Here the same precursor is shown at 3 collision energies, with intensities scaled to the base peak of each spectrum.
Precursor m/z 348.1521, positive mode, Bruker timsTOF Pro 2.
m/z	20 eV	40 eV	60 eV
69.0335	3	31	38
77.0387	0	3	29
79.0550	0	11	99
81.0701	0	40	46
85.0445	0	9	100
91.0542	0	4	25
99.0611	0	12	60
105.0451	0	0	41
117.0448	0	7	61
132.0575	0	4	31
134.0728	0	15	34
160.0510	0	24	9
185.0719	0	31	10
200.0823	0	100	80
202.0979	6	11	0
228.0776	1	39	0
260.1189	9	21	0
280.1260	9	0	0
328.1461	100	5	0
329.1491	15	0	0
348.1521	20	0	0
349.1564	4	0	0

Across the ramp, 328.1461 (C18H19FN3O2+) is the base peak at the low end and 85.0445 (C5H6F+) at the high end.
{"adduct": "[M+H]+", "fragments": "328.1461 C18H19FN3O2+; 260.1189 C14H15FN3O+; 228.0776 C12H10N3O2+; 202.0979 C11H12N3O+; 200.0823 C11H10N3O+; 160.0510 C8H6N3O+; 117.0448 C7H5N2+; 85.0445 C5H6F+", "formula": "C18H19F2N3O2", "smiles": "O=C(CC1CCCC1(F)F)Nc1cccc(-c2noc(C3CC3)n2)c1"}
